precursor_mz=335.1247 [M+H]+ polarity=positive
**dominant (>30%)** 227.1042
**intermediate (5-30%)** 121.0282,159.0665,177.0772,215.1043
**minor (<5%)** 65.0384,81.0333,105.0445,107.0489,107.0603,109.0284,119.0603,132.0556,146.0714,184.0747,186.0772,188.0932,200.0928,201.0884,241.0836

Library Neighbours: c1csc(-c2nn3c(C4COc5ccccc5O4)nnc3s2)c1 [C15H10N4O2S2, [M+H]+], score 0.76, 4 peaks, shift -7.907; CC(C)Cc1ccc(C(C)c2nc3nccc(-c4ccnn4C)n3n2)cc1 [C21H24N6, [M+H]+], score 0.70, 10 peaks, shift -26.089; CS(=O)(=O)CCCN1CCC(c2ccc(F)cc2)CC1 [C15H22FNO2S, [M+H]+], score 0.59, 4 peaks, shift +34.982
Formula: C17H14N6O2
Fragments: 227.1042 C11H11N6+; 215.1043 C10H11N6+; 201.0884 C9H9N6+; 121.0282 C7H5O2+; 65.0384 C5H5+
Name: 2-(2,3-dihydro-1,4-benzodioxin-2-yl)-7-(1-methyl-1H-pyrazol-5-yl)[1,2,4]triazolo[1,5-a]pyrimidine
Smiles: Cn1nccc1-c1ccnc2nc(C3COc4ccccc4O3)nn12
Instrument: Orbitrap ID-X
Collision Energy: NCE 60
